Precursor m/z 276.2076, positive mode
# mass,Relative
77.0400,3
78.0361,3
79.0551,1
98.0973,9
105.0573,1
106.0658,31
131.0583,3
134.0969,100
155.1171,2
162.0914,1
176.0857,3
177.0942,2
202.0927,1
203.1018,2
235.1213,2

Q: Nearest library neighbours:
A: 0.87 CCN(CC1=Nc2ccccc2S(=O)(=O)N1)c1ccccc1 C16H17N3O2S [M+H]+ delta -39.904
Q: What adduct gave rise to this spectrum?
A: [M+H]+
Q: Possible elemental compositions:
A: C16H25N3O (+2.0 ppm), C14H30NO2P (-4.0 ppm), C15H30ClNO (-4.6 ppm), C9H22FN9 (+7.6 ppm); 5 CHNOPSFCl formulas within 10 ppm
Q: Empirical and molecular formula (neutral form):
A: C16H25N3O
Q: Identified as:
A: 2-[ethyl(phenyl)amino]-N-(1-methylpiperidin-3-yl)acetamide
Q: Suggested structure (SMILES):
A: CCN(CC(=O)NC1CCCN(C)C1)c1ccccc1
Q: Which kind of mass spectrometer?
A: Bruker timsTOF Pro 2
Q: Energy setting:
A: 40 eV
Q: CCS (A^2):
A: 167.0
